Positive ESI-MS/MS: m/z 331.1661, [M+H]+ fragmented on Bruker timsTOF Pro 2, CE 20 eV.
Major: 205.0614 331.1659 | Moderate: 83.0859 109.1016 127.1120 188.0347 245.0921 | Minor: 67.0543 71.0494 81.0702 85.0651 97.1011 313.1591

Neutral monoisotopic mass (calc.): 330.1580. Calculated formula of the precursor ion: C18H23N2O4+. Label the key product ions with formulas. 205.0614 C10H9N2O3+; 188.0347 C10H6NO3+; 127.1120 C8H15O+. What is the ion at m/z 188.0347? C10H6NO3+. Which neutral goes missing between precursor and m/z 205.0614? C8H14O. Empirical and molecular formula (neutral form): C18H22N2O4. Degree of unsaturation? 9. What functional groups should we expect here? amide, imide, benzene ring. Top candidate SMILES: N(C(=O)c1ccc2c(c1)C(=O)N(C)C2=O)C(CC)C1CCOCC1.
